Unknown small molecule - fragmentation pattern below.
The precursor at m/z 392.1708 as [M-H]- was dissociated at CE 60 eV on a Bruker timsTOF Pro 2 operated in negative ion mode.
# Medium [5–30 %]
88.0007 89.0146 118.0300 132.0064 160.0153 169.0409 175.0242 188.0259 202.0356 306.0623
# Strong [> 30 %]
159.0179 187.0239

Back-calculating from [M-H]-, 392.1708 + 1.0073 yields a neutral mass of 393.1781 Da.
Q: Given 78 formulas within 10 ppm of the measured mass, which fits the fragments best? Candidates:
C14H28FN7OS2 0.0 ppm, 94%
C19H22F3N5O +1.1 ppm, 97%
C18H29F2NO4S -1.2 ppm, 94%
C16H29ClFN5OS +3.9 ppm, 94%
Fragment-based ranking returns C19H22F3N5O; error = +1.1 ppm, RDBE = 10.
Major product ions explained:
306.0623 C13H7F3N5O-, loss of C6H14
202.0356 C6H3F3N5-, loss of C13H18O
187.0239 C6H2F3N4-, loss of C13H19NO
Match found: C19H22F3N5O / FC(F)(F)c1nnc2ccc(NC(CC(C)C)c3ccccc3OCC)nn12
